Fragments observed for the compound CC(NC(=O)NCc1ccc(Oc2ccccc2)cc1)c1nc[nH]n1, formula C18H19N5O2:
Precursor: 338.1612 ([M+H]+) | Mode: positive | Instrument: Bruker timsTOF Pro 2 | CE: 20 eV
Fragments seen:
183.0810 999 C13H11O+
113.0826 618 C4H9N4+
96.0559 313 C4H6N3+
Ion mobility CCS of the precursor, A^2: 185.3
